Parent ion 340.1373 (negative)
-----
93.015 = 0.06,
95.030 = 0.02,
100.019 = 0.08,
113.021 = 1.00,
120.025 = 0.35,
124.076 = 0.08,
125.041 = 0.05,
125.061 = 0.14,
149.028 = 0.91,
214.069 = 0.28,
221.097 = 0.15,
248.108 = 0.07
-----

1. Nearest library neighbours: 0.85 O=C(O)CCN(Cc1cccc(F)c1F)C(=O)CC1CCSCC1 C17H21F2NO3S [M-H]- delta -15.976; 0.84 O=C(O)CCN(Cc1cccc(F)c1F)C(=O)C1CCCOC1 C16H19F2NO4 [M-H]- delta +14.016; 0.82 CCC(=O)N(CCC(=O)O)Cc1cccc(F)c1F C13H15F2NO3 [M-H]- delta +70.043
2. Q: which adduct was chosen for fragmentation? [M-H]-
3. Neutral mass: 341.1439
4. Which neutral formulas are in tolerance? C17H21F2NO4 (+2.1 ppm), C20H20FNO3 (+5.4 ppm), C12H19F4N5O2 (-8.5 ppm); 49 CHNOPSFCl formulas within 10 ppm
5. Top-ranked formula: C17H21F2NO4
6. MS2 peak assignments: 149.028 C8H4FNO-, 120.025 C7H3FN-, 113.021 C6H3F2-
7. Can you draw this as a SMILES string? O=C(O)CCN(Cc1cccc(F)c1F)C(=O)CC1CCOCC1
8. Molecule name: 3-{N-[(2,3-difluorophenyl)methyl]-2-(oxan-4-yl)acetamido}propanoic acid
9. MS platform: Bruker timsTOF Pro 2
10. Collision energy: 40 eV
11. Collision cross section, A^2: 179.1
